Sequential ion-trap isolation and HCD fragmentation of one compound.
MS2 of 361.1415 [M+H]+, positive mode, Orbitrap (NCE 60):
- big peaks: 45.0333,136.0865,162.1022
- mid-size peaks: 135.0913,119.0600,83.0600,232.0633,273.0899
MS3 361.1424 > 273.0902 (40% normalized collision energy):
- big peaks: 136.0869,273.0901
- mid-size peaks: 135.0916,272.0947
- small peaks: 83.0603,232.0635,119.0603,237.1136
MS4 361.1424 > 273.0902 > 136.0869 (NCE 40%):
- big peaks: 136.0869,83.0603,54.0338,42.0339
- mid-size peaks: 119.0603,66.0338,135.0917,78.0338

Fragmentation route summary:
C18H22ClN4O2+ -(C4H8O2)-> C14H14ClN4+
{"formula": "C18H21ClN4O2", "name": "2-(2-{[2-(4-chlorophenyl)-3,5-dimethylpyrazolo[1,5-a]pyrimidin-7-yl]amino}ethoxy)ethanol", "smiles": "Cc1cc(NCCOCCO)n2nc(-c3ccc(Cl)cc3)c(C)c2n1"}
